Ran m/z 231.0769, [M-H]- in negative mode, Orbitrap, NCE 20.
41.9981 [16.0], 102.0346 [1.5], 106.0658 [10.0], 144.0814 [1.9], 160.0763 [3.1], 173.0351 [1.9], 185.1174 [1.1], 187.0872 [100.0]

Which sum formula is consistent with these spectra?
C12H12N2O3
Elucidated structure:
Cc1cccc(N2N=C(C(=O)O)CCC2=O)c1
